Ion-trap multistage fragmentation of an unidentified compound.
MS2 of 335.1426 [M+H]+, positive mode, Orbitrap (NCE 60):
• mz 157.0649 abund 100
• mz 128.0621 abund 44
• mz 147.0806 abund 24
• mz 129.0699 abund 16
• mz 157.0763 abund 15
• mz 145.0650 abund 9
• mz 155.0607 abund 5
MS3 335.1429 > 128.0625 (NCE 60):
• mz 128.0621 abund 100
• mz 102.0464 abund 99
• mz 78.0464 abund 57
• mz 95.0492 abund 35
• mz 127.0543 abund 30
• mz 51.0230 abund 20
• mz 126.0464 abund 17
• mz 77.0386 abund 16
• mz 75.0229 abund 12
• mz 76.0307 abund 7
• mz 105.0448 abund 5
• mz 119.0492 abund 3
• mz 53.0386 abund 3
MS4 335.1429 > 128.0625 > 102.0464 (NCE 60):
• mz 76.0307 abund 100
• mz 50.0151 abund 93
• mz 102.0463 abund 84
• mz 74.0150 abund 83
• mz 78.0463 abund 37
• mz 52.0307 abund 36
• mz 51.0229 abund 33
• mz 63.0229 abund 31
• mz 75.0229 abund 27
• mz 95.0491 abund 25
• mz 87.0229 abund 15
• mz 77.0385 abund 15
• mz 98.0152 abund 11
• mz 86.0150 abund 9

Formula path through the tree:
C17H23N2O3S+ -(C7H15N2O3S)-> C10H8+ -(C2H2)-> C8H6+
Composition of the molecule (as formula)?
C17H22N2O3S
Output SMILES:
CNS(=O)(=O)C1CCN(C(=O)c2ccc3c(c2)CCC=C3)CC1
